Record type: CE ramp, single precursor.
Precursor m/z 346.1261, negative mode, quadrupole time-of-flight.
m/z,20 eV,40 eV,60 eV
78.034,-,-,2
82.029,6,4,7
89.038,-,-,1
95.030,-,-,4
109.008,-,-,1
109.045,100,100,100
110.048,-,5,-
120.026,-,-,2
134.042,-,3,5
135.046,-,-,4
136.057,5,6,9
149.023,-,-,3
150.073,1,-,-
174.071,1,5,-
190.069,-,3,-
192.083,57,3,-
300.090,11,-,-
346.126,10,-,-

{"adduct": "[M-H]-", "fragments": "192.083 C11H11FNO-; 109.045 C7H6F-", "formula": "C19H19F2NO3", "name": "2-(4-fluorophenyl)-2-{3-[(4-fluorophenyl)methyl]-3-hydroxypyrrolidin-1-yl}acetic acid", "smiles": "O=C(O)C(c1ccc(F)cc1)N1CCC(O)(Cc2ccc(F)cc2)C1"}
